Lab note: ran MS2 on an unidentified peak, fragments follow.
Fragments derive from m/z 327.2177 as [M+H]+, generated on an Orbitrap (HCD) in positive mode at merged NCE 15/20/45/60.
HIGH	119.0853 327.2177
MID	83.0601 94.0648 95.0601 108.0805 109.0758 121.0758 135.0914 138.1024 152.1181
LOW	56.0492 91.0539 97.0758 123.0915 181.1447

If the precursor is [M+H]+, then M = 327.2177 - 1.0073 = 326.2104 Da.
Against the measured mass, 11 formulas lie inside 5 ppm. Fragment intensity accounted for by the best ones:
C19H34S2 +0.7 ppm, 34%
C19H26N4O -0.7 ppm, 100%
C18H30O5 +3.4 ppm, 34%
C12H23FN10 +4.0 ppm, 100%
C16H27FN4O2 -4.2 ppm, 100%
Equally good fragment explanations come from C19H26N4O and C12H23FN10. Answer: C19H26N4O, with -0.7 ppm error and RDBE 9.
Key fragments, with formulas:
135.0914 C8H11N2+, loss of C11H16N2O
119.0853 C9H11+, loss of C10H16N4O
109.0758 C6H9N2+, loss of C13H18N2O
95.0601 C5H7N2+, loss of C14H20N2O
94.0648 C6H8N+, loss of C13H19N3O
Candidate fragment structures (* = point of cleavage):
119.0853 *Cc1cccc(CC)c1
109.0758 *CC(*)c1cncn1C
95.0601 *C(*)c1cncn1C
Everything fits CCc1cccc(CC(=O)NCC2CNCC2c2cncn2C)c1, a C19H26N4O molecule.
